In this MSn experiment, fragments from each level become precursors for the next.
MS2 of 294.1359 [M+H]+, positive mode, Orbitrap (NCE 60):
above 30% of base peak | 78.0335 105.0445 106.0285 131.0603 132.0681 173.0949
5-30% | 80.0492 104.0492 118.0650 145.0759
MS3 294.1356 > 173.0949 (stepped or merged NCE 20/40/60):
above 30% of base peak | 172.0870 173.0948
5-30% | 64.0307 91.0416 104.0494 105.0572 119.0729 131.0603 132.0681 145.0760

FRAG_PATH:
C16H16N5O+ -(C6H5N2O)-> C10H11N3+
1. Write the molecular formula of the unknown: C16H15N5O
2. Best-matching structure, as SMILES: Cc1nccn1-c1ccc(CNC(=O)c2cccnc2)cn1
